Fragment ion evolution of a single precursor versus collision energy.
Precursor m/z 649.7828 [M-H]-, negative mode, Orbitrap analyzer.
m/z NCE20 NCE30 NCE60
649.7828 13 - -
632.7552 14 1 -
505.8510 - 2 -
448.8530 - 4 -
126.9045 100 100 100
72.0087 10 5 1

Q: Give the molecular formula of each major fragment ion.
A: 632.7552 C15H8I3O4-, 126.9045 I-
Q: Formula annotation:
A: C15H12I3NO4
Q: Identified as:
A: liothyronine
Q: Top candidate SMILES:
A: NC(Cc1cc(I)c(Oc2ccc(O)c(I)c2)c(I)c1)C(=O)O
Q: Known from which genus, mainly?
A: Homo
